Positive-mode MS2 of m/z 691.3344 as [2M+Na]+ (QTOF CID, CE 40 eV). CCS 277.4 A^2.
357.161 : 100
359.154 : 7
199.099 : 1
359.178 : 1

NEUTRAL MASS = 334.1715
FORMULA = C18H26N2O2S
FRAGMENTS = 357.161 C18H26N2NaO2S+
